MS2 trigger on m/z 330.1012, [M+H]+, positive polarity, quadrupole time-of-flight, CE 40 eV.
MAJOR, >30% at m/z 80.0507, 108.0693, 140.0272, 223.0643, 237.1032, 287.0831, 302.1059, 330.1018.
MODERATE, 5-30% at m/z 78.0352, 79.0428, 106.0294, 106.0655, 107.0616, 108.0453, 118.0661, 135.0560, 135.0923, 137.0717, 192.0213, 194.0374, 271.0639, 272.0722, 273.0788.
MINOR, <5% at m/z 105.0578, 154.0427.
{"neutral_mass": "329.0931", "precursor_ion": "C17H17ClN3O2+", "fragments": "302.1059 C16H17ClN3O+; 223.0643 C11H12ClN2O+; 140.0272 C7H7ClN+; 108.0693 C6H8N2+; 80.0507 C5H6N+", "neutral_losses": "CO (carbon monoxide) to 302.1059", "formula": "C17H16ClN3O2", "rdbe": "11", "groups": "amide, lactam, benzene ring, pyridine, aryl chloride", "smiles": "C1(=O)C(N(C)C(=O)c2ccncc2)CCN1c1ccccc1Cl"}
